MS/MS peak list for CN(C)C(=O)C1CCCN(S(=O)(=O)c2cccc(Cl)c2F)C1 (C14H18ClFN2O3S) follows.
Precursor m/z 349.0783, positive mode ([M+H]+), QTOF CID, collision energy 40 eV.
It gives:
m/z	RelativeIntensity %	annotation
192.9528	100	C6H3ClFO2S+
276.0260	73	C11H12ClFNO2S+
128.9908	39	C6H3ClF+
221.9794	24	C7H6ClFNO2S+
156.9972	21
83.0731	18	C5H9N+
82.0655	11	C5H8N+
84.0806	9	C5H10N+
144.9856	4
148.9629	3	C5H3ClFS+
176.9584	2	C6H3ClFOS+
